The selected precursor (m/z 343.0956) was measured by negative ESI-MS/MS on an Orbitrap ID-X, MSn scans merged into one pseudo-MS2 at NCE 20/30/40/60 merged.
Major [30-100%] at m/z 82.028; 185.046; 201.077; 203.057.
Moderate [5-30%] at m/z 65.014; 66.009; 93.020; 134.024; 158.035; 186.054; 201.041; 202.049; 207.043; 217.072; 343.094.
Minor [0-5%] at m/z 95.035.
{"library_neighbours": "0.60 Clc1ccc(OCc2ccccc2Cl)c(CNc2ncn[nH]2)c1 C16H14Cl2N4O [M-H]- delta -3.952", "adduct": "[M-H]-", "candidate_formulas": "C12H17ClF4N4O (+0.5 ppm), C16H25O2PS2 (-1.4 ppm), C17H17ClN4O2 (-3.3 ppm), C8H18F2N8OS2 (+4.6 ppm); 47 CHNOPSFCl formulas within 5 ppm", "formula": "C17H17ClN4O2", "smiles": "c1n[nH]c(NCc2cccc(OC)c2OCc2ccc(Cl)cc2)n1"}
